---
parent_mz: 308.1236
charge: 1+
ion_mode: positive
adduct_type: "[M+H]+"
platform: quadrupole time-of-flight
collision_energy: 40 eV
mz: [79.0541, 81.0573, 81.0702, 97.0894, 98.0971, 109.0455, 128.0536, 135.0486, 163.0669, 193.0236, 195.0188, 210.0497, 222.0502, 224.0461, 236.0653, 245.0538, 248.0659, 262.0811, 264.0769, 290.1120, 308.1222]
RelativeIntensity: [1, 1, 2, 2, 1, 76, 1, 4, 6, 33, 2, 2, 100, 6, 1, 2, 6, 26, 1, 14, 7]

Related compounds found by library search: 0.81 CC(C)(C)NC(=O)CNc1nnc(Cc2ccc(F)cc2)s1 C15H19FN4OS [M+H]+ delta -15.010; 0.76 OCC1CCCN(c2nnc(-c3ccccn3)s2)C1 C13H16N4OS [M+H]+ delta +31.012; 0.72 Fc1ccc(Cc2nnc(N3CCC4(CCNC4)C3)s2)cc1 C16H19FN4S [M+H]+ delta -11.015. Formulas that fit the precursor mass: C9H18ClN7O3 (+1.2 ppm), C15H18FN3OS (+2.8 ppm), C12H22NO6P (-7.0 ppm), C8H15F2N9S (+7.8 ppm); 37 CHNOPSFCl formulas within 10 ppm. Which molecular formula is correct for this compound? C15H18FN3OS. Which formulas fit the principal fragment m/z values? 222.0502 C10H9FN3S+, 193.0236 C9H6FN2S+, 109.0455 C7H6F+. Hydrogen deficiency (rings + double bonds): 8. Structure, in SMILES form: CC1CCN(c2nnc(Cc3ccc(F)cc3)s2)CC1O. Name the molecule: 1-{5-[(4-fluorophenyl)methyl]-1,3,4-thiadiazol-2-yl}-4-methylpiperidin-3-ol.
